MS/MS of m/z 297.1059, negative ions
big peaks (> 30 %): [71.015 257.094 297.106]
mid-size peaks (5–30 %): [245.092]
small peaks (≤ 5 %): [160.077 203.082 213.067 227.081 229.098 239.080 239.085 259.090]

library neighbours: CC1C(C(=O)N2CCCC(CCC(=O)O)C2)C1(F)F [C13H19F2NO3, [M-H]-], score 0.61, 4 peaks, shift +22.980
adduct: [M-H]-
neutral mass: 298.1129
candidate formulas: C14H16F2N2O3 (+0.9 ppm), C7H16F2N8OS (-1.4 ppm), C11H21Cl2FN4 (+1.5 ppm), C10H23N2O4PS (+5.2 ppm); 38 CHNOPSFCl formulas within 10 ppm
formula: C14H16F2N2O3
fragments: 257.094 C14H13N2O3-, 245.092 C13H13N2O3-, 227.081 C13H11N2O2-, 213.067 C12H9N2O2-, 203.082 C11H11N2O2-, 71.015 C3H3O2-
smiles: CN1C(=O)CCc2cc(C(=O)NCC(O)C(F)F)ccc21
instrument: Bruker timsTOF Pro 2
collision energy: 20 eV
ccs: 171.1
